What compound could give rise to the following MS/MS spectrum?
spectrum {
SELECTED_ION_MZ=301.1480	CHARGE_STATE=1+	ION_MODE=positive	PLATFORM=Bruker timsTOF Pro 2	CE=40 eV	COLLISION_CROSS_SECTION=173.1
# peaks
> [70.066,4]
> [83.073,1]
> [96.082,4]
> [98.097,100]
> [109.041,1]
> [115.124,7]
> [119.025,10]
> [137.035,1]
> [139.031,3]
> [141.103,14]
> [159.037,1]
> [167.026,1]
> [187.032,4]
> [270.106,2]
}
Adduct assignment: [M+H]+
Monoisotopic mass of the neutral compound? 300.1398
Q: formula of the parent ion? C13H19F2N4O2+
Write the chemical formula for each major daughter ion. 141.103 C7H13N2O+; 115.124 C6H15N2+; 98.097 C6H12N+
Formula: C13H18F2N4O2
Canonical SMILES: CN1CCC(NC(=O)Nc2ccc(OC(F)F)nc2)CC1
